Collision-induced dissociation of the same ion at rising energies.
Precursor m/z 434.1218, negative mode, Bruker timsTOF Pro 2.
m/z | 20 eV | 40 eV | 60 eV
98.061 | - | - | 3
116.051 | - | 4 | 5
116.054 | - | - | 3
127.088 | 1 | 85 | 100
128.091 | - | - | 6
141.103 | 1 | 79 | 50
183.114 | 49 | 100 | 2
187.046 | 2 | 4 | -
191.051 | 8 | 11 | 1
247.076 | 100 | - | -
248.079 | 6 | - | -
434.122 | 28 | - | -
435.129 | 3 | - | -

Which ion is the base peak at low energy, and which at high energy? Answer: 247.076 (C9H15N2O4S-) and 127.088 (C6H11N2O-), respectively.
1. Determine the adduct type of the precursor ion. [M-H]-
2. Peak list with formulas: 247.076 C9H15N2O4S-, 183.114 C9H15N2O2-, 141.103 C7H13N2O-, 127.088 C6H11N2O-
3. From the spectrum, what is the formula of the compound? C20H25N3O4S2
4. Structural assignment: CC(=O)N1CCN(C(=O)C(C)S(=O)(=O)Cc2csc(Cc3ccccc3)n2)CC1
5. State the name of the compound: 1-(4-acetylpiperazin-1-yl)-2-[(2-benzyl-1,3-thiazol-4-yl)methanesulfonyl]propan-1-one
